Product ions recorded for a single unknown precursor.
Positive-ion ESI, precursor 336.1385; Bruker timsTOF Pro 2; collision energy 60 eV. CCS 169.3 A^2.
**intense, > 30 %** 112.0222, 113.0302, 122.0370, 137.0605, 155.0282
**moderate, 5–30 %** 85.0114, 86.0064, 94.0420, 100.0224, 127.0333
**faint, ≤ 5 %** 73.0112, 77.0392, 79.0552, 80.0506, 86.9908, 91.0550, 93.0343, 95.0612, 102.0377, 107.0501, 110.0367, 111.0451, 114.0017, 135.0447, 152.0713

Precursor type [M+H]+; M(neutral) = 336.1385 - 1.0073 = 335.1312 Da.
Searched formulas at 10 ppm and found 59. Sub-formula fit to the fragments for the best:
C13H22FN3O4S -0.8 ppm, 100%
C16H21N3O3S +2.6 ppm, 100%
C11H22ClN7OS +5.1 ppm, 100%
Candidate C16H21N3O3S preferred (+2.6 ppm, RDBE 8); candidates such as C13H22FN3O4S achieve the same coverage only with more heteroatom kinds.
Main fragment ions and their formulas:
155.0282 C6H7N2OS+, loss of C10H15NO2
137.0605 C8H9O2+, loss of C8H13N3OS
113.0302 C5H7NS+, loss of C11H15N2O3
112.0222 C5H6NS+, loss of C11H16N2O3
100.0224 C4H6NS+, loss of C12H16N2O3
Substructures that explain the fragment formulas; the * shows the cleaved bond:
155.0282 *C(=O)NCc1scnc1C
113.0302 *Cc1scnc1C
112.0222 *Cc1scnc1C
100.0224 *c1scnc1C
Confirmed: CCOc1ccc(CNC(=O)NCc2scnc2C)cc1OC (C16H21N3O3S).
